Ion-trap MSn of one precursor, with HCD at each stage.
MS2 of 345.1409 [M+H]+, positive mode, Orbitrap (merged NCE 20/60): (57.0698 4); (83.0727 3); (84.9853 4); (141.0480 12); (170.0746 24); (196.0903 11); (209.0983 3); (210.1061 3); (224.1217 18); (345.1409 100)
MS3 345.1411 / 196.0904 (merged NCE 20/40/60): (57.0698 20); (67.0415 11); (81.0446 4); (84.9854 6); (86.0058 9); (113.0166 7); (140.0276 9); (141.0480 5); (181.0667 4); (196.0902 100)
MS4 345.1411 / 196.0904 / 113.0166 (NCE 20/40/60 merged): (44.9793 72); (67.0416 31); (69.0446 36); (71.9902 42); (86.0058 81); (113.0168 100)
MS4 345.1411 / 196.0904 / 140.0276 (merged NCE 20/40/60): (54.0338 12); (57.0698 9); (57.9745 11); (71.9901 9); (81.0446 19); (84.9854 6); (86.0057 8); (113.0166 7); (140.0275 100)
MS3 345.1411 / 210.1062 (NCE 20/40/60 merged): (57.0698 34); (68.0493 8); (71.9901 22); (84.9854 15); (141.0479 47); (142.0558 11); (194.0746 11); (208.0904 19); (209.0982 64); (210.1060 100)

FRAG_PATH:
C14H25N4O2S2+, minus C5H11NO2S gives C9H14N3S+, minus C5H9N gives C4H5N2S+
C14H25N4O2S2+, minus C5H11NO2S gives C9H14N3S+, minus C4H8 gives C5H6N3S+
C14H25N4O2S2+, minus C4H9NO2S gives C10H16N3S+
Question: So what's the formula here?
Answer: C14H24N4O2S2
Question: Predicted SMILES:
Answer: CC(C)(C)c1nnc(N2CCCC(NS(=O)(=O)C3CC3)C2)s1
